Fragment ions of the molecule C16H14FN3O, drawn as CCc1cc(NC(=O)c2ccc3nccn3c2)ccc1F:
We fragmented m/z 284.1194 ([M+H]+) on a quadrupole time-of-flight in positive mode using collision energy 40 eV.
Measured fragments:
strong, > 30 %: 117.045 [C7H5N2+] 118.053 [C7H6N2+] 119.061 [C7H7N2+] 240.094 [C14H11FN3+] 241.101 269.097 [C15H12FN3O+] 284.120 [C16H15FN3O+]
medium, 5–30 %: 78.034 135.056 145.040 [C8H5N2O+] 266.109 [C16H13FN3+] 268.089 [C15H11FN3O+]
